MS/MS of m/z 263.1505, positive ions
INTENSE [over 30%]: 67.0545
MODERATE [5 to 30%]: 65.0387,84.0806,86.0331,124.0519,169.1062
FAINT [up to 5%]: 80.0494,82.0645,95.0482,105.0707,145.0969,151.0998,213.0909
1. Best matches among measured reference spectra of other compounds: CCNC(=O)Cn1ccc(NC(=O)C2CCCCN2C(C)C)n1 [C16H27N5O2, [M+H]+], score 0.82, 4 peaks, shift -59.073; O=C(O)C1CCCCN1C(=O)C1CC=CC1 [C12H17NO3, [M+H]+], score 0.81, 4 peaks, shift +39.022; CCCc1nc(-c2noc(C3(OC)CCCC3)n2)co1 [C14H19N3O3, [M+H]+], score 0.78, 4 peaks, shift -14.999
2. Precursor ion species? [M+H-CH3OH]+
3. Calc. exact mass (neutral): 294.1692
4. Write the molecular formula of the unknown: C14H22N4O3
5. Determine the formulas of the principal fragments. 169.1062 C7H13N4O+; 124.0519 C5H6N3O+; 95.0482 C6H7O+; 86.0331 C2H4N3O+; 84.0806 C5H10N+; 82.0645 C5H8N+; 67.0545 C5H7+; 65.0387 C5H5+
6. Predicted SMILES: COC1CCC(C(=O)N2CCC(n3cn[nH]c3=O)CC2)C1
7. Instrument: Bruker timsTOF Pro 2
8. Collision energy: 60 eV
9. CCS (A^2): 156.2
